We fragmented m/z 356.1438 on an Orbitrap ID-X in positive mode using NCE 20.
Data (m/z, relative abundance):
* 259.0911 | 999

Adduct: [M+H]+
Candidate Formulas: C16H22FN3O3S (-0.2 ppm), C16H20ClF2N5 (-2.8 ppm), C13H20F3N3O5 (+2.9 ppm); 34 CHNOPSFCl formulas within 5 ppm
Formula: C16H22FN3O3S
Rdbe: 7
Smiles: O=C(NC1CCC1)N1CCCN(S(=O)(=O)c2ccc(F)cc2)CC1
Name: N-cyclobutyl-4-(4-fluorobenzenesulfonyl)-1,4-diazepane-1-carboxamide
